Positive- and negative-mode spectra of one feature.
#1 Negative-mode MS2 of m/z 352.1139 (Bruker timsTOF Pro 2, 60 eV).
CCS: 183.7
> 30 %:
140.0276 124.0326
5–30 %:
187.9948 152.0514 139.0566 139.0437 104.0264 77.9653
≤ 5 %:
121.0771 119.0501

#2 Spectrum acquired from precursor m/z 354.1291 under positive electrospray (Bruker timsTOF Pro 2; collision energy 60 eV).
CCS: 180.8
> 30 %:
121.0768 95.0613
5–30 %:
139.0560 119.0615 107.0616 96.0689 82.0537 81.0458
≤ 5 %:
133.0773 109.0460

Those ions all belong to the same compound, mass 353.1212 from 352.1139 as [M-H]-, 353.1218 from 354.1291 as [M+H]+.
{"formula": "C16H20FN3O3S", "fragments": "from the [M-H]- precursor, 139.0566 C8H8FO-, 121.0771 C7H9N2-, 119.0501 C8H7O-, 77.9653 NO2S-", "smiles": "n1ccn2c1CCC(CNS(=O)(=O)c1ccc(OC)c(F)c1C)C2"}
